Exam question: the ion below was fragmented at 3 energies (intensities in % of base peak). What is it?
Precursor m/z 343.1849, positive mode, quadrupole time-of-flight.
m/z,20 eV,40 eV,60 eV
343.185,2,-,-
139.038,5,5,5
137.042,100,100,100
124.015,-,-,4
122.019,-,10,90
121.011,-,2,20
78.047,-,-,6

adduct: [M+H]+
formula: C20H26N2OS
name: 2-[methyl({[4-(methylsulfanyl)phenyl]methyl})amino]-N-[(4-methylphenyl)methyl]propanamide
smiles: CSc1ccc(CN(C)C(C)C(=O)NCc2ccc(C)cc2)cc1
